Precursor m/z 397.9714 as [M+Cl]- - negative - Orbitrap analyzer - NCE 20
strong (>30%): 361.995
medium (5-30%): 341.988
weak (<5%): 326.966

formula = C15H11BrFN3O2
precursor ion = C15H11BrClFN3O2-
smiles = COc1cc2c(Nc3ccc(Br)cc3F)ncnc2cc1O
